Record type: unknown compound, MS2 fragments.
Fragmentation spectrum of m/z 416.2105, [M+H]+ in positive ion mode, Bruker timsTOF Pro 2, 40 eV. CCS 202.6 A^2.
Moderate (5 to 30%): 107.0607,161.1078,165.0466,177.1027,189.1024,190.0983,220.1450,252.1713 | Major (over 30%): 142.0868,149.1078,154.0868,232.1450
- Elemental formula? C21H26FN5O3
- Annotated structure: n1c(NCC2CC(=O)N(CCOC)C2c2cnn(C(C)C)c2)oc2ccc(F)cc12
